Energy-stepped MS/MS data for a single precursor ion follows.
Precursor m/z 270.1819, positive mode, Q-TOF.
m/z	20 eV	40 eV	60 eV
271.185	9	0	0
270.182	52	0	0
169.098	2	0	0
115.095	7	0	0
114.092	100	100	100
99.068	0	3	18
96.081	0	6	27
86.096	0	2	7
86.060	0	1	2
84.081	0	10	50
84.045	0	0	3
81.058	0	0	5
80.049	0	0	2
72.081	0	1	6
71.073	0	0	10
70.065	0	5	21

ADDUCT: [M+H]+
FRAGMENTS: 114.092 C6H12NO+; 99.068 C5H9NO+; 96.081 C6H10N+; 84.081 C5H10N+; 71.073 C4H9N+; 70.065 C4H8N+
FORMULA: C13H23N3O3
SMILES: CC1CN(CC(=O)NC2CCCCNC2=O)CCO1
